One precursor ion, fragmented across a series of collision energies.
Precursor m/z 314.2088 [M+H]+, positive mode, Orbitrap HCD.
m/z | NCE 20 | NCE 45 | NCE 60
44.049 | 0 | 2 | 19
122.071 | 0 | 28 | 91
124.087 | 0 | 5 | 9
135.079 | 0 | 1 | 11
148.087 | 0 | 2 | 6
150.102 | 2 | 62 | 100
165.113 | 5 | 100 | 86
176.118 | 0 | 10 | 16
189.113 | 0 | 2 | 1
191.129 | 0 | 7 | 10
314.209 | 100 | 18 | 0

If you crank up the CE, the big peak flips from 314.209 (C16H24N7+) to 150.102 (C8H12N3+).
1. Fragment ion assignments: 191.129 C10H15N4+, 176.118 C10H14N3+, 165.113 C8H13N4+, 150.102 C8H12N3+, 135.079 C7H9N3+, 122.071 C6H8N3+, 44.049 C2H6N+
2. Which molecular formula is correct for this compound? C16H23N7
3. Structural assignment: CCc1cnc(N2CCN(c3ccc(N(C)C)nn3)CC2)nc1
